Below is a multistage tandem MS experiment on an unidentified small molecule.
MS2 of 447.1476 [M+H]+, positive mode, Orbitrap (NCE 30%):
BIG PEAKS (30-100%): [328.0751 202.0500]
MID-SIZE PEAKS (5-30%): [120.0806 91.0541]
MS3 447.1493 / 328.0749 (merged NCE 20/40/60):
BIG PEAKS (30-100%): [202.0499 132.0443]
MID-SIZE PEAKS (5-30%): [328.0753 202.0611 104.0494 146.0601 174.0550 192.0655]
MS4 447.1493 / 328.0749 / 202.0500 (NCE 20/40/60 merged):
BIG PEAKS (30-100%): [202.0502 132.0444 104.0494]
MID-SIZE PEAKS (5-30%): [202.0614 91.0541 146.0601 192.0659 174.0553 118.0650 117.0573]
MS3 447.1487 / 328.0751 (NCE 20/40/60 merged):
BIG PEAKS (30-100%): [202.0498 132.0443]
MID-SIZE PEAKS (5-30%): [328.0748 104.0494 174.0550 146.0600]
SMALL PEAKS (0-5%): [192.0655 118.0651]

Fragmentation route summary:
C24H23N4O3S+, minus C8H9N gives C16H14N3O3S+, minus C5H6N2S gives C11H8NO3+
Which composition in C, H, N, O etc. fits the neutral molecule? C24H22N4O3S. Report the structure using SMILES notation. O=C(Nc1nc2c(s1)CN(Cc1ccccc1)CC2)c1cccc(N2C(=O)CCC2=O)c1.
